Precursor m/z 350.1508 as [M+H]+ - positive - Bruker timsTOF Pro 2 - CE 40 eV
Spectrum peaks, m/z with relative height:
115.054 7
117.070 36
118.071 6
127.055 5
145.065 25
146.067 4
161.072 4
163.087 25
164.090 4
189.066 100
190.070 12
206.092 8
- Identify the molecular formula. C20H19N3O3
- Tentative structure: O=C(NCCc1cc2ccccc2o1)c1ccc(N2CCNC2=O)cc1
